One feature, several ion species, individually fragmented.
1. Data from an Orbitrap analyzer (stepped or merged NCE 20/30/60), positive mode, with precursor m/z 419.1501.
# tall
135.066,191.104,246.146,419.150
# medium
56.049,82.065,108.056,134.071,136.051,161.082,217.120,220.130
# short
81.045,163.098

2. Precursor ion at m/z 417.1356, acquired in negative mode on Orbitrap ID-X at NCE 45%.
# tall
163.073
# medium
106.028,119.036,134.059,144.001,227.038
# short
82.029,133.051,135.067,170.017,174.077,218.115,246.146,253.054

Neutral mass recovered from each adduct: 418.1428 from 419.1501 as [M+H]+, 418.1429 from 417.1356 as [M-H]-.
Q: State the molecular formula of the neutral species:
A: C18H20ClFN8O
Q: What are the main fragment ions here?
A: from the [M+H]+ precursor, 246.146 C11H16N7+, 220.130 C9H14N7+, 217.120 C10H13N6+, 191.104 C8H11N6+, 82.065 C5H8N+
Q: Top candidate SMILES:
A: CCn1nnc2c(N3CCN(CC(=O)Nc4ccc(F)c(Cl)c4)CC3)ncnc21
